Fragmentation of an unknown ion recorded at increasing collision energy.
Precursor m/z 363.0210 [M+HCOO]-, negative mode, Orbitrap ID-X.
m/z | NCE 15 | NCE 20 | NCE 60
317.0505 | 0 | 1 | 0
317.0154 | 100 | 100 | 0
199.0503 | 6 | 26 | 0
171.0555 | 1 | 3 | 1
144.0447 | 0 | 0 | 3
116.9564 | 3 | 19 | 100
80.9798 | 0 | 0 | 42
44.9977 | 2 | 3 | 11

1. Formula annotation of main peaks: 317.0154 C15H10ClN2O2S-, 80.9798 C4HS-
2. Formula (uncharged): C15H11ClN2O2S
3. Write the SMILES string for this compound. O=C(NCc1cncc(-c2ccoc2)c1)c1ccc(Cl)s1
